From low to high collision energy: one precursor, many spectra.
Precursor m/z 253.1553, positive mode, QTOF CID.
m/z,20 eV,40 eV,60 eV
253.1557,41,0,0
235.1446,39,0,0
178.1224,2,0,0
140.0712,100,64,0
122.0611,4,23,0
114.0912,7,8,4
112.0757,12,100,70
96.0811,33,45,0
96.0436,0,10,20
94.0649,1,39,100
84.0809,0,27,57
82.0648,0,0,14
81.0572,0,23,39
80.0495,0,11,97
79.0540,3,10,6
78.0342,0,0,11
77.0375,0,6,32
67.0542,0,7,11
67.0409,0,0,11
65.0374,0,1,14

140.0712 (C7H10NO2+) is most intense at low collision energy but is overtaken by 94.0649 (C6H8N+) at high collision energy.
1. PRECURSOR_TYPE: [M+H]+
2. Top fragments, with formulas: 235.1446 C13H19N2O2+, 140.0712 C7H10NO2+, 122.0611 C7H8NO+, 112.0757 C6H10NO+, 96.0811 C6H10N+, 96.0436 C5H6NO+, 94.0649 C6H8N+, 84.0809 C5H10N+
3. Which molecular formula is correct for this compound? C13H20N2O3
4. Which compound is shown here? 4-(3-cyclopropyl-3-hydroxyazetidine-1-carbonyl)-1-methylpiperidin-2-one
5. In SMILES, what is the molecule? CN1CCC(C(=O)N2CC(O)(C3CC3)C2)CC1=O
